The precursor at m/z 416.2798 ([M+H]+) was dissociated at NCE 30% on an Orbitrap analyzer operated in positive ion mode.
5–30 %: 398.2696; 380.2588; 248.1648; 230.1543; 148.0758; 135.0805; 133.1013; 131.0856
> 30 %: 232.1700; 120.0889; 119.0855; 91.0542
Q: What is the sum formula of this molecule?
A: C25H37NO4
Q: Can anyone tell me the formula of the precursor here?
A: C25H38NO4+
Q: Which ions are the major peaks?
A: 380.2588 C25H34NO2+; 248.1648 C15H22NO2+; 232.1700 C15H22NO+; 119.0855 C9H11+; 91.0542 C7H7+
Q: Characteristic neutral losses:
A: H4O2 (two waters) to 380.2588
Q: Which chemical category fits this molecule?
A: Benzene and substituted derivatives / Benzyl alcohols
Q: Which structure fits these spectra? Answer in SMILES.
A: OCc1cc(C(O)CNCCCCCCOCCCCc2ccccc2)ccc1O
Q: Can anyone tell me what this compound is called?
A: salmeterol
